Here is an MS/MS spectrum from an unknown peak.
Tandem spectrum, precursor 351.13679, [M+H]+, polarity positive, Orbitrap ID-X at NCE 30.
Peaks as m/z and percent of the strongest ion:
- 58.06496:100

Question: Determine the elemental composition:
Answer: C20H19ClN4
Question: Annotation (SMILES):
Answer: CN(C)CCc1nnc2cc(-c3ccccc3)c3cc(Cl)ccc3n12
